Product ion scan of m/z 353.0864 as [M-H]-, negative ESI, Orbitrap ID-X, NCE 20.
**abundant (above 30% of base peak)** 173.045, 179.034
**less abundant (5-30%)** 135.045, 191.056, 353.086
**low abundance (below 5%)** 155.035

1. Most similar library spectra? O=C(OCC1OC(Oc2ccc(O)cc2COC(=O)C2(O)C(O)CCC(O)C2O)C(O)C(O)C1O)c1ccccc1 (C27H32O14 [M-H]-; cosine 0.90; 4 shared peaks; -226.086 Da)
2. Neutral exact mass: 354.0951
3. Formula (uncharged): C16H18O9
4. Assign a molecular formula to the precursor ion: C16H17O9-
5. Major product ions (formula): 191.056 C7H11O6-; 179.034 C9H7O4-; 173.045 C7H9O5-; 155.035 C7H7O4-; 135.045 C8H7O2-
6. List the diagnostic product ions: 191.056 = quinate; 179.034 = caffeate
7. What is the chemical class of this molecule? Alcohols and polyols
8. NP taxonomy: Shikimates and Phenylpropanoids > Phenylpropanoids (C6-C3) > Cinnamic acids and derivatives
9. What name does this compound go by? Cryptochlorogenic acid
10. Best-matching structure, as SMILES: O=C(C=Cc1ccc(O)c(O)c1)OC1C(O)CC(O)(C(=O)O)CC1O
11. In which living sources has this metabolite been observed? Prunus domestica, Morus alba, Cynara cardunculus, Coffea canephora and others
